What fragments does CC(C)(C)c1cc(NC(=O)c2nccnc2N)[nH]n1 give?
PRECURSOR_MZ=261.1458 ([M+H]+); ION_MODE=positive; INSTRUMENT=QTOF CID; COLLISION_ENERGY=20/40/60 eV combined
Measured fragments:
m/e	67.029	84.056	94.040	122.035	124.087	125.095	140.119	187.073	205.083	243.136	261.146
RelativeIntensity	14	10	64	14	3	2	51	4	3	31	100
label	C3H3N2+	C3H6N3+	C4H4N3+	C5H4N3O+	C6H10N3+	-	C7H14N3+	C8H7N6+	C8H9N6O+	C12H15N6+	C12H17N6O+
CCS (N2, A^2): 163.3
